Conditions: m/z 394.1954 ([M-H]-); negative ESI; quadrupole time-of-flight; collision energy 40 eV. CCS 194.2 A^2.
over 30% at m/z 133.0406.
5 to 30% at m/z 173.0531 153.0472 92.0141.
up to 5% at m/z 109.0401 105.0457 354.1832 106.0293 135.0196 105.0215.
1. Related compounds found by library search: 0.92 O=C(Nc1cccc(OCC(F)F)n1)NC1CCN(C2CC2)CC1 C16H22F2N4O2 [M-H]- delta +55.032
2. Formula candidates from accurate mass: C11H29F3N7O3P (+1.3 ppm), C20H27F2N3O3 (+1.6 ppm), C15H30FN5O4S (+6.1 ppm), C16H23F2N9O (+8.4 ppm); 62 CHNOPSFCl formulas within 10 ppm
3. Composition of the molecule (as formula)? C20H27F2N3O3
4. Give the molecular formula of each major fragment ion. 173.0531 C7H7F2N2O-; 153.0472 C7H6FN2O-; 133.0406 C7H5N2O-; 109.0401 C5H5N2O-; 105.0457 C6H5N2-; 92.0141 C5H2NO-
5. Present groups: amide; pyridine
6. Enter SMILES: O=C(Nc1cccc(OCC(F)F)n1)C1CCC(NC(=O)C2CCCC2)CC1
